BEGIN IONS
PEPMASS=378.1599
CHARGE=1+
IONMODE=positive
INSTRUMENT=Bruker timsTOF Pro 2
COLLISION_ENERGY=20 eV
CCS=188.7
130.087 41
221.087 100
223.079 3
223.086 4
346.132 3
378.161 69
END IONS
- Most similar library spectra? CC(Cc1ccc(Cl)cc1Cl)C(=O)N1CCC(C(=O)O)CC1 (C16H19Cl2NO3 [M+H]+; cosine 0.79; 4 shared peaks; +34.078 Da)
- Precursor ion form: [M+H]+
- Formula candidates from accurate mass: C17H23N5O3S (+1.2 ppm), C13H28FNO8S (+1.7 ppm), C15H28N3O4PS (-3.2 ppm), C11H24N9O2PS (+4.0 ppm), C18H24N3O4P (+5.8 ppm); 93 CHNOPSFCl formulas within 10 ppm
- State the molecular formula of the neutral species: C17H23N5O3S
- Product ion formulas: 221.087 C10H13N4S+; 130.087 C6H12NO2+
- Structure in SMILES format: COC(=O)NC(C(=O)N1CCN(c2nc3cccnc3s2)CC1)C(C)C
